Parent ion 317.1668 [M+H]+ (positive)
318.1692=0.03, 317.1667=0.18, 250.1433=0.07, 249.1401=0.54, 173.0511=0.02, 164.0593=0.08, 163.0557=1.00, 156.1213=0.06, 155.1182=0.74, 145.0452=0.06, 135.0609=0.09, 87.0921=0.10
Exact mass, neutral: 316.1587
Formulas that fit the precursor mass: C9H24N4O8 (+0.3 ppm), C18H21FN2O2 (+2.6 ppm), C13H27F2O4P (-6.3 ppm); 34 CHNOPSFCl formulas within 10 ppm
Molecular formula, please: C18H21FN2O2
Product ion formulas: 249.1401 C14H18FN2O+; 163.0557 C10H8FO+; 155.1182 C8H15N2O+
Product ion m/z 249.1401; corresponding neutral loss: C4H4O
SMILES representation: O=C(C1CC1)N1CCN(C(=O)C2CC2c2ccc(F)cc2)CC1
Which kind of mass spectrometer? Bruker timsTOF Pro 2
Energy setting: 20 eV
Collision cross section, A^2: 181.5
